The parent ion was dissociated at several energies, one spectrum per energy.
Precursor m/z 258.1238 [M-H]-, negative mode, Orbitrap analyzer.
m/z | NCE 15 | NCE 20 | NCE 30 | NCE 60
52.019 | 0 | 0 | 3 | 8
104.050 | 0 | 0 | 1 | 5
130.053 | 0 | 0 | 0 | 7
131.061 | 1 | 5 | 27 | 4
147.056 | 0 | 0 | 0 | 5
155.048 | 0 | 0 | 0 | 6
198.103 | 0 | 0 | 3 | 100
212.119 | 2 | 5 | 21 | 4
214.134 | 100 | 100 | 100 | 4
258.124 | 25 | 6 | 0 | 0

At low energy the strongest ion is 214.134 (C13H16N3-), but at high energy 198.103 (C12H12N3-) outgrows it.
fragments: 214.134 C13H16N3-; 212.119 C13H14N3-; 198.103 C12H12N3-; 131.061 C8H7N2-
formula: C14H17N3O2
smiles: CC(C)(C)c1cc(C(=O)O)nn1Cc1cccnc1
